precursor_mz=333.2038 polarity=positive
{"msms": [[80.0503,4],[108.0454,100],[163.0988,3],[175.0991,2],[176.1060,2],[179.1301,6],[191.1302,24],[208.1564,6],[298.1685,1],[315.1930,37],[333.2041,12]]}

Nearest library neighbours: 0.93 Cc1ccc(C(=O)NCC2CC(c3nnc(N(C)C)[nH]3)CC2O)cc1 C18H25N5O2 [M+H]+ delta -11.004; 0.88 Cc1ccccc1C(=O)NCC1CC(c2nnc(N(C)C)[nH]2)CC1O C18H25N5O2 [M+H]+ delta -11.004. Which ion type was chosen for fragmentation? [M+H]+. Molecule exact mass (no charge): 332.1961. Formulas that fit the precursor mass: C16H24N6O2 (+1.4 ppm), C11H24F4N6O (+5.3 ppm), C10H26F2N6O4 (-5.5 ppm), C20H28O4 (-6.7 ppm); 26 CHNOPSFCl formulas within 10 ppm. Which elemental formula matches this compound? C16H24N6O2. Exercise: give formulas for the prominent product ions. 315.1930 C16H23N6O+, 208.1564 C10H18N5+, 191.1302 C10H15N4+, 179.1301 C9H15N4+, 163.0988 C8H11N4+, 108.0454 C6H6NO+, 80.0503 C5H6N+. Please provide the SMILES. N(CC1CC(c2nnc(N(C)C)[nH]2)CC1O)C(=O)c1ccn(C)c1. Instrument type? Bruker timsTOF Pro 2. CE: stepped 20/40/60 eV. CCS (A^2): 181.1.
